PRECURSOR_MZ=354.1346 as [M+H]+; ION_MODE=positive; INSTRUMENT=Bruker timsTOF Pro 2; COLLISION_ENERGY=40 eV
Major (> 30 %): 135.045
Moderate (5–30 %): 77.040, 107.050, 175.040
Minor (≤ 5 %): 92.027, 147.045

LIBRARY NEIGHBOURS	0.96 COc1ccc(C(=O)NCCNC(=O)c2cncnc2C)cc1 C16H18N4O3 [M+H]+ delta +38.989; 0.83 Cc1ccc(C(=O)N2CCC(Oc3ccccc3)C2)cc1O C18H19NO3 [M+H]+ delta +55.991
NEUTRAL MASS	353.1263
FORMULA	C20H19NO5
SMILES	CCOC(=O)c1oc2ccccc2c1CNC(=O)c1ccc(OC)cc1
